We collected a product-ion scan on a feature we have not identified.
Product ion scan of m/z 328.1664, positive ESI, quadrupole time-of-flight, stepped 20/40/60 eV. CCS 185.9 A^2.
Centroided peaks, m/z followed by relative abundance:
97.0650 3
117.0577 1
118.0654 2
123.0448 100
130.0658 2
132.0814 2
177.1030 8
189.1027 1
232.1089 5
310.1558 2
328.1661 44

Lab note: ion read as [M+H]+, so M = 328.1664 - 1.0073 = 327.1591 Da.
Note: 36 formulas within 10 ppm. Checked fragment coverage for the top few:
C11H21N9OS +0.4 ppm, 100%
C16H26NO4P -2.5 ppm, 100%
C18H21N3O3 +2.5 ppm, 100%
C13H22ClN7O +5.2 ppm, 100%
Tied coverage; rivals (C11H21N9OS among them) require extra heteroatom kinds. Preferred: C18H21N3O3, +2.5 ppm, RDBE 10.
Identify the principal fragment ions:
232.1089 C12H14N3O2+, loss of C6H8O
177.1030 C10H13N2O+, loss of C8H9NO2
123.0448 C7H7O2+, loss of C11H15N3O
97.0650 C6H9O+, loss of C12H13N3O2
Proposed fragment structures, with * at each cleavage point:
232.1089 *C(=O)NCC1CC(=O)N(C)C1c1cccnc1
177.1030 *C1CC(=O)N(C)C1c1cccnc1
123.0448 *C(=O)c1oc(C)cc1C
97.0650 *c1oc(C)cc1C
Output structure CN1C(=O)CC(CNC(=O)c2oc(C)cc2C)C1c1cccnc1, formula C18H21N3O3.
